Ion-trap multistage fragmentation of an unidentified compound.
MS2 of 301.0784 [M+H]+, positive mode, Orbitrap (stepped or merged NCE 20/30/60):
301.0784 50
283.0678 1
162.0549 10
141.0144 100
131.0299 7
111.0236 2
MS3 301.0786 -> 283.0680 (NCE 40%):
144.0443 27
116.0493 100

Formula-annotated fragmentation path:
C16H11F2N2O2+ -(H2O)-> C16H9F2N2O+
{"formula": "C16H10F2N2O2", "smiles": "O=C(Nc1nc(-c2ccccc2)co1)c1ccc(F)cc1F"}
